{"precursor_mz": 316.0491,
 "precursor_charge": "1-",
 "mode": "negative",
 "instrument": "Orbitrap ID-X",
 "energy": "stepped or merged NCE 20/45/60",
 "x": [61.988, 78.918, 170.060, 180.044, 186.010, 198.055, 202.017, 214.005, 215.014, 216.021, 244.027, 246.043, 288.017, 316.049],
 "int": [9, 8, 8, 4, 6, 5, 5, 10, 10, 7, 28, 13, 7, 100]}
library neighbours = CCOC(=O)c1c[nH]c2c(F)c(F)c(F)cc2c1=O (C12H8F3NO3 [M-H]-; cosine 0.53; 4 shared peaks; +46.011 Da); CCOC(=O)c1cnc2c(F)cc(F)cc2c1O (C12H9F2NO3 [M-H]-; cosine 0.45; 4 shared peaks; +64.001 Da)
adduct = [M-H]-
neutral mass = 317.0567
candidate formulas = C15H12ClN3O3 (-1.1 ppm), C10H13Cl2N7O (+1.6 ppm), C11H10F3N5OS (+1.8 ppm), C13H16FNO3S2 (+2.6 ppm), C10H15ClF3N3OS (-4.0 ppm); 30 CHNOPSFCl formulas within 5 ppm
formula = C15H12ClN3O3
fragments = 288.017 C13H7ClN3O3-; 246.043 C12H9ClN3O-; 244.027 C12H7ClN3O-
neutral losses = C2H4 (ethylene) to 288.017
groups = ester; benzene ring; pyrazole; pyrimidine; aryl chloride
smiles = O=C(OCC)c1cnc2cc(-c3ccccc3Cl)[nH]n2c1=O
